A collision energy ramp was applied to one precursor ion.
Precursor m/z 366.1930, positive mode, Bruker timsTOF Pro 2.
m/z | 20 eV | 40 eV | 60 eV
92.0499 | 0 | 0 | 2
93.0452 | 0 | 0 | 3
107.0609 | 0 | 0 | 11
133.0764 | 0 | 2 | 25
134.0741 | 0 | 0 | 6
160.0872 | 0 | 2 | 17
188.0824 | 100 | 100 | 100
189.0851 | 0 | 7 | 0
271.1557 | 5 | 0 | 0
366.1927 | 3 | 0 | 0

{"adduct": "[M+H]+", "fragments": "188.0824 C10H10N3O+; 160.0872 C9H10N3+; 133.0764 C8H9N2+", "formula": "C20H23N5O2", "smiles": "Cc1cc(C)n2nc(C)c(C(=O)N3CCC(Oc4ccccn4)CC3)c2n1"}
